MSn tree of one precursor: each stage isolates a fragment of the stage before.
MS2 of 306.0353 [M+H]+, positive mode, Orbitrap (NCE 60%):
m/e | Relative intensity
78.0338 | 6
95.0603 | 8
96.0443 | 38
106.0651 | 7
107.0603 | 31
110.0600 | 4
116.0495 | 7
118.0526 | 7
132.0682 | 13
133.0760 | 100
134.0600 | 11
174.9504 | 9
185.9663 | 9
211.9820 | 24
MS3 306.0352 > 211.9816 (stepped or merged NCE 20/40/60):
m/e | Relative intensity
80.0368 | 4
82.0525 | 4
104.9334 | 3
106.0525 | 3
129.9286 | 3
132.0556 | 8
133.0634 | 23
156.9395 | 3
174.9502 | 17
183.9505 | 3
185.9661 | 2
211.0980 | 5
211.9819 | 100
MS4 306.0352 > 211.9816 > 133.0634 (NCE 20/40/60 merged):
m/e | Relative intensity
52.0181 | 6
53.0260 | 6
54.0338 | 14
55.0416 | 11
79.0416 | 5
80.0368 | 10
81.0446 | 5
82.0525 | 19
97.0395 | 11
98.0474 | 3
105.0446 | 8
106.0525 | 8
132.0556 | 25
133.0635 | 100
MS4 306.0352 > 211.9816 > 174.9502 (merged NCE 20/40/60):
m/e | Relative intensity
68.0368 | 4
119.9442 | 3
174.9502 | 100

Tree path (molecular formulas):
C12H13BrN5+ -(C5H6N2)-> C7H7BrN3+ -(Br)-> C7H7N3+
{"formula": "C12H12BrN5", "smiles": "Brc1cnc(NC2CN(c3ccccn3)C2)nc1"}
